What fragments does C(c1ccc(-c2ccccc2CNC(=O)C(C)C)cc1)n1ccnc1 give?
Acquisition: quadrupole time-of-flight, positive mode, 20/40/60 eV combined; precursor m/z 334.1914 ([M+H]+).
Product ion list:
334.192 28 C21H24N3O+ | 266.154 27 C18H20NO+ | 196.112 8 C14H14N+ | 179.086 100 C14H11+ | 178.078 34 C14H10+
